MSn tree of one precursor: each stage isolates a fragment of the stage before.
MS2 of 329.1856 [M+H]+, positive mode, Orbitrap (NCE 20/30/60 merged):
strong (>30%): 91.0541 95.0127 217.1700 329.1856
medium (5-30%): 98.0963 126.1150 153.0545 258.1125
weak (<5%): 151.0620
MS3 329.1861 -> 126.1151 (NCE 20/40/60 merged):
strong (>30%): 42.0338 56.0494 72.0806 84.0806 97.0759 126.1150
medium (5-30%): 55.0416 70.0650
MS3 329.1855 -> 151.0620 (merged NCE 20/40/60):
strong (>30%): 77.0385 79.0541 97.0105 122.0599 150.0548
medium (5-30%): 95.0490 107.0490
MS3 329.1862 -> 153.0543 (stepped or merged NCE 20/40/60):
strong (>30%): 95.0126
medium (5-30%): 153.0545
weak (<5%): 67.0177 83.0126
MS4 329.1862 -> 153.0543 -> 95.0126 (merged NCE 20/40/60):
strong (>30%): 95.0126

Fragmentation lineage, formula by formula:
C19H25N2O3+ -(C12H11O3)-> C7H14N2+
C19H25N2O3+ -(C11H16NO)-> C8H9NO2+
C19H25N2O3+ -(C11H16N2)-> C8H9O3+ -(C3H6O)-> C5H3O2+
What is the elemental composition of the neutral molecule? C19H24N2O3
Putative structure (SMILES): N1(Cc2ccccc2)CCN(CC(C)OC(=O)c2ccco2)CC1
